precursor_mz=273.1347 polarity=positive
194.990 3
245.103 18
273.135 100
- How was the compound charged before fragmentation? [M+H]+
- Deduce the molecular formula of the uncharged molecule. C14H16N4O2
- Annotate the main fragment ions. 245.103 C12H13N4O2+
- So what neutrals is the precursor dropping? C2H4 (ethylene) to 245.103
- Report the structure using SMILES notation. CCOC(=O)c1ccc(Nc2nc(C)cc(N)n2)cc1
- Which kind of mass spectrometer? Orbitrap ID-X
- Energy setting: 20% (normalized)
